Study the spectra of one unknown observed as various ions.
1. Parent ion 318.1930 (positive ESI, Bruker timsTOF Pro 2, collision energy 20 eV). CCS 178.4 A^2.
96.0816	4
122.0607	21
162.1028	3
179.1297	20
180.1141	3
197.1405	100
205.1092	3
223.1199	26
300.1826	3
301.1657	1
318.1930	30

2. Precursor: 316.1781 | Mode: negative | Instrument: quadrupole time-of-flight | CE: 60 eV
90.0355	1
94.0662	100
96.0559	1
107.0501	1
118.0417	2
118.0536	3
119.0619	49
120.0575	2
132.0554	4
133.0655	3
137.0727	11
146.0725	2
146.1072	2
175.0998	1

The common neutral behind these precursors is 317.1857 from 318.1930 as [M+H]+; 317.1854 from 316.1781 as [M-H]-.
formula: C16H23N5O2
fragments: from the [M+H]+ precursor, 223.1199 C10H15N4O2+; 197.1405 C9H17N4O+; 179.1297 C9H15N4+; 122.0607 C7H8NO+; 96.0816 C6H10N+
smiles: Cc1cc(C)c(C(=O)NCC2CC(c3nncn3C)CC2O)[nH]1
